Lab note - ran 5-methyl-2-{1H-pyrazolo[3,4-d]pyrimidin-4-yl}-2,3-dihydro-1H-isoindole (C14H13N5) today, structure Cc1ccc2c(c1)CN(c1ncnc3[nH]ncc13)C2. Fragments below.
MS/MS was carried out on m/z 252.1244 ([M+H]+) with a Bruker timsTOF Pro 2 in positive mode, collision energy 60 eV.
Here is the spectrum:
{77.039 , 11 / 79.055 , 6 / 91.054 , 100 / 103.054 , 6 / 105.070 , 21 / 107.085 , 13 / 115.054 , 67 / 117.058 , 19 / 117.070 , 12 / 119.035 , 18 / 120.042 , 9 / 127.055 , 7 / 128.062 , 6 / 130.065 , 8 / 154.067 , 10 / 181.074 , 7}
